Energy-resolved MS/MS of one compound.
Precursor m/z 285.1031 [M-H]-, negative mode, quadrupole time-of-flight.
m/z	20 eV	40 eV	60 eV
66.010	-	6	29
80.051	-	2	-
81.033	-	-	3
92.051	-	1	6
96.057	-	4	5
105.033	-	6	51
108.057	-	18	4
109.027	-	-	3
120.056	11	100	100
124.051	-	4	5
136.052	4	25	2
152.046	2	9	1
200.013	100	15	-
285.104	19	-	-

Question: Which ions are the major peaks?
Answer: 200.013 C6H6N3O3S-; 66.010 C2N3-
Question: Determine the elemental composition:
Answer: C11H18N4O3S
Question: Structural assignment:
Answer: C1CCCN(C(=O)CS(=O)(=O)c2nnc(CC)[nH]2)C1
